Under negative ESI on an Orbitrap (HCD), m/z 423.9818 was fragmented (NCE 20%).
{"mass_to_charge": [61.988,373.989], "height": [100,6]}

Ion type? [M-H]-
Which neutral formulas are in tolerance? C18H13Cl2NO5S (-0.2 ppm), C9H8F5N5O5S2 (+0.9 ppm), C13H10ClF2N3O7S (-1.2 ppm), C11H4ClF4N7O5 (-1.8 ppm), C13H6F2N7O4PS (-4.0 ppm); 128 CHNOPSFCl formulas within 5 ppm
What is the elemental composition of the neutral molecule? C18H13Cl2NO5S
Key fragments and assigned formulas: 373.989 C17H9ClNO5S-
Index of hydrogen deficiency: 12
What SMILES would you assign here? Cn1c(=O)c(C(=O)c2ccc(S(C)(=O)=O)c(Cl)c2Cl)c(O)c2ccccc21
